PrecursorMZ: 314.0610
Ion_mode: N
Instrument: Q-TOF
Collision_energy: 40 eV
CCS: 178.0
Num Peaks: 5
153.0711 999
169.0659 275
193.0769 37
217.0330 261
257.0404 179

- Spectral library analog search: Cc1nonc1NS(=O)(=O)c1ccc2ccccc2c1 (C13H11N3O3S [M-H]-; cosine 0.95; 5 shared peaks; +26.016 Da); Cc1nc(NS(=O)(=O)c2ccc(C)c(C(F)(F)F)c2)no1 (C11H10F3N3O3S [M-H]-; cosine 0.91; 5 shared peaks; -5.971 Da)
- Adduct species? [M-H]-
- Exact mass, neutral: 315.0678
- What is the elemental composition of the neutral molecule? C15H13N3O3S
- Inferred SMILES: Cc1nc(NS(=O)(=O)c2ccc(-c3ccccc3)cc2)no1
